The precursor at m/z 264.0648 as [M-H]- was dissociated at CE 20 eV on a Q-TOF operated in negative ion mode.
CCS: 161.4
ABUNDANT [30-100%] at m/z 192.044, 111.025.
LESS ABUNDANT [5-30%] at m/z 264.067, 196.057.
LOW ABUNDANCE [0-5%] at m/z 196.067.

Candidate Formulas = C11H20ClNS2 (-1.9 ppm), C11H11F4NO2 (-1.9 ppm), C10H12N5O2P (-3.0 ppm), C12H15N3S2 (+5.0 ppm), C11H17ClFNOS (+6.5 ppm); 27 CHNOPSFCl formulas within 10 ppm
Formula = C11H11F4NO2
Fragments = 196.057 C10H8F2NO-; 111.025 C6H4FO-
Name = 2-(4-fluorophenoxy)-N-(2,2,2-trifluoroethyl)propanamide
Smiles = CC(Oc1ccc(F)cc1)C(=O)NCC(F)(F)F
